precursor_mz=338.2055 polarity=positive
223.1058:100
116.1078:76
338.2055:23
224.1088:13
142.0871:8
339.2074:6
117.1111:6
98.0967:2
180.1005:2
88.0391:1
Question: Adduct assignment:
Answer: [M+H]+
Question: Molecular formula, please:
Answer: C15H26F3N3O2
Question: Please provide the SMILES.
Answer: O=C(NCC1CCN(CC(F)(F)F)CC1)N1CCCC(CO)C1
Question: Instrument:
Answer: Bruker timsTOF Pro 2
Question: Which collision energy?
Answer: 20 eV
Question: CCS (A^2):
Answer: 172.7
